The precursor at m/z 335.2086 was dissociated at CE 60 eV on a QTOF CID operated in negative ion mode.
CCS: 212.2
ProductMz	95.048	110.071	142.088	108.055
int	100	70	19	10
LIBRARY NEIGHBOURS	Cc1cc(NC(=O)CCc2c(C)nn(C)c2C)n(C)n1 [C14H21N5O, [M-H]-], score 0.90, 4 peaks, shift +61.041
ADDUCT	[M-H]-
FORMULA	C17H28N4O3
FRAGMENTS	142.088 C7H12NO2-; 110.071 C5H8N3-; 108.055 C5H6N3-
SMILES	Cc1cc(NC(=O)N2CC(C(=O)OC(C)(C)C)CCC2C)n(C)n1
